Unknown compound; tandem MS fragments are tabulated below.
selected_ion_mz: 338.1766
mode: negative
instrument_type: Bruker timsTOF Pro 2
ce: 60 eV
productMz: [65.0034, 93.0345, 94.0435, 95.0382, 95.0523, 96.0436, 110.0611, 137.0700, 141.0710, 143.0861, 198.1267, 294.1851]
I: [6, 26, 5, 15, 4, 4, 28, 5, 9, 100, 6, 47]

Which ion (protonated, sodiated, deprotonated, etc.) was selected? [M-H]-
Mass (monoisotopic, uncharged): 339.1834
Q: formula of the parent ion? C21H24NO3-
What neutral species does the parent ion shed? CO2 (carbon dioxide) to 294.1851
So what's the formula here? C21H25NO3
Compute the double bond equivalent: 10
Deduced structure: CC(c1ccc(C(=O)O)o1)N1CCC2(CCc3ccccc3C2)CC1
Known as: 5-(1-{3,4-dihydro-1H-spiro[naphthalene-2,4'-piperidin]-1'-yl}ethyl)furan-2-carboxylic acid
